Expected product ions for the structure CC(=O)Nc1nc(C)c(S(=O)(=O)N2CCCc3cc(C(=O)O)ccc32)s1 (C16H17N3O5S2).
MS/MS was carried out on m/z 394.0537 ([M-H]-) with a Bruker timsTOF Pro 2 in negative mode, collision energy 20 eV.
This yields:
strong (>30%): 176.072 [C10H10NO2-] 394.054 [C16H16N3O5S2-]
medium (5-30%): 111.003 [C4H3N2S-] 217.983 240.034 [C10H10NO4S-] 352.044 [C14H14N3O4S2-]
weak (<5%): 83.026
CCS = 179.1
